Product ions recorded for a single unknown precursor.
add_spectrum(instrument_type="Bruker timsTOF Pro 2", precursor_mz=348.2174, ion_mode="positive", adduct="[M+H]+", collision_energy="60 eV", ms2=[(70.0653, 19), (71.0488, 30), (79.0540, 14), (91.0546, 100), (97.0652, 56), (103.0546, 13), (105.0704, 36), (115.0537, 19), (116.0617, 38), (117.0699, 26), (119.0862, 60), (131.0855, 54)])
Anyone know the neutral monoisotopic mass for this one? 347.2097
Deduce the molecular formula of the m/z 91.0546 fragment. C7H7+
Which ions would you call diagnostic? 91.0546 = benzyl/tropylium
Chemical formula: C20H29NO4
Translate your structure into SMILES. Cc1ccc(C(C)C(O)C(=O)N2CC(C)OC3(CCOC3C)C2)cc1
